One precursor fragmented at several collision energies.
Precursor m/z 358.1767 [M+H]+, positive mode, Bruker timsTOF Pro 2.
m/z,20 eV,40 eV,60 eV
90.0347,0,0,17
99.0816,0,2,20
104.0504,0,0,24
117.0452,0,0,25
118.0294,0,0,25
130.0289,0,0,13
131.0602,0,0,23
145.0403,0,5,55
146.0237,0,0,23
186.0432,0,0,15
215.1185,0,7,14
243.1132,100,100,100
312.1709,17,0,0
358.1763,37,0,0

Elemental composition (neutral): C19H23N3O4. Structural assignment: CC(C)(C)Cc1nc(-c2cccc(C(=O)N3CCCC3C(=O)O)c2)no1.
